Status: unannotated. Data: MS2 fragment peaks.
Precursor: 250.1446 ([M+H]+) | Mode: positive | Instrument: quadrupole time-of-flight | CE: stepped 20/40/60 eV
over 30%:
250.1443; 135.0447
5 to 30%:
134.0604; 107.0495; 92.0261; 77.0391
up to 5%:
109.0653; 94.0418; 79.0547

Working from [M+H]+: M = 250.1446 - 1.0073 = 249.1373 Da.
10 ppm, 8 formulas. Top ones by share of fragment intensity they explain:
C14H19NO3 +3.3 ppm, 100%
C9H20ClN5O +6.8 ppm, 65%
C7H16FN7O2 +9.5 ppm, 71%
Best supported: C14H19NO3, mass error +3.3 ppm, RDBE 6.
Fragment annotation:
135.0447 C8H7O2+, loss of C6H13NO; methylenedioxybenzyl or methoxybenzoyl
134.0604 C8H8NO+, loss of C6H12O2
107.0495 C7H7O+, loss of C7H13NO2
92.0261 C6H4O+, loss of C8H16NO2
77.0391 C6H5+, loss of C8H15NO3; phenyl
Rough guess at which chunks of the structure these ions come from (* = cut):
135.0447 *C(=O)c1cccc(OC)c1
107.0495 *c1cccc(OC)c1
92.0261 *Oc1cccc(*)c1
77.0391 *c1cccc(*)c1
With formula C14H19NO3, the structure that explains the spectrum is COc1cccc(C(=O)NC2COCC2(C)C)c1.
